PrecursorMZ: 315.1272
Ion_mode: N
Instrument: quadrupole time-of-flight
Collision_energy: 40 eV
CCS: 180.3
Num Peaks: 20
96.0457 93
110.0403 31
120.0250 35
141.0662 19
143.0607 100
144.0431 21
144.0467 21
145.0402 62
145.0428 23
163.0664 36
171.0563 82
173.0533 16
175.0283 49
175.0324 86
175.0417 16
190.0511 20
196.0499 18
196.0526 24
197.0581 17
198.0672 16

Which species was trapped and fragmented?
[M-H]-
Predicted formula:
C16H17FN4O2
Assigned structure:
Cc1c(NC(=O)C2CCCC(=O)N2)cnn1-c1ccccc1F
